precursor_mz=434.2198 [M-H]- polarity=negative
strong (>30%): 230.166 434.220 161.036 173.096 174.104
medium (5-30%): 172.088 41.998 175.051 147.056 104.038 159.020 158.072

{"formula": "C24H29N5O3", "fragments": "230.166 C14H20N3-; 174.104 C10H12N3-; 173.096 C10H11N3-; 172.088 C10H10N3-; 161.036 C8H5N2O2-", "diagnostic_ions": "41.998 = cyanate", "groups": "amide; lactam; benzene ring; pyridine; pyrazole", "smiles": "Cc1nn(C(C)(C)C)c2nc(C(C)C)cc(C(=O)Nc3ccc4c(c3)OCC(=O)N4C)c12", "instrument": "Orbitrap ID-X, MSn scans merged into one pseudo-MS2", "collision_energy": "merged NCE 20/40/45/60"}
